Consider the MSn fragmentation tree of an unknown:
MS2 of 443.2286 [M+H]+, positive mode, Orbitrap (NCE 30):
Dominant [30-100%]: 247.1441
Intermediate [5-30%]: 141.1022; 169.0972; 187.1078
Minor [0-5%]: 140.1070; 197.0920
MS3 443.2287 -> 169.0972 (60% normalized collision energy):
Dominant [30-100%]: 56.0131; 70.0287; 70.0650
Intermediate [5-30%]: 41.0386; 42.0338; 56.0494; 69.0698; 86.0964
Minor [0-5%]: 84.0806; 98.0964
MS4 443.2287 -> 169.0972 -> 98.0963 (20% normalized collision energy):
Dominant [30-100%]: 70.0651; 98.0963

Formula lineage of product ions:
C23H31N4O5+ -(C15H18N2O3)-> C8H13N2O2+ -(C2HNO2)-> C6H12N+
{"formula": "C23H30N4O5", "smiles": "CCC1(CC)NC(=O)N(CC(=O)N2CC(C(=O)N3CCCCC3)Oc3ccccc32)C1=O"}
